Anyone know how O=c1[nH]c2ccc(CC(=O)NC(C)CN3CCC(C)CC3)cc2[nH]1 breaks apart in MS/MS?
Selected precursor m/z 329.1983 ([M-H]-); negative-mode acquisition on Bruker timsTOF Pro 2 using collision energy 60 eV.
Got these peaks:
| m/z | rel. int. |
|---|---|
| 146.050 | 100 |
| 147.053 | 67 |
| 174.066 | 13 |
| 175.022 | 2 |
| 200.047 | 12 |
CCS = 179.1
